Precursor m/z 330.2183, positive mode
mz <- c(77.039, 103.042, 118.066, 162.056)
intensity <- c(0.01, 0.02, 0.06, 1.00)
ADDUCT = [M+H]+
CANDIDATE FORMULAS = C10H29FN7O2P (+1.8 ppm), C19H27N3O2 (+2.1 ppm), C9H28FN9OS (-3.4 ppm), C13H29F2N3O4 (-4.8 ppm), C14H27F4N3O (+6.1 ppm); 19 CHNOPSFCl formulas within 10 ppm
FORMULA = C19H27N3O2
SMILES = CN1CCN(Cc2ccc3c(c2)oc(=O)n3C)C2(CCCCC2)C1
INSTRUMENT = Bruker timsTOF Pro 2
COLLISION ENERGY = 40 eV
CCS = 184.6
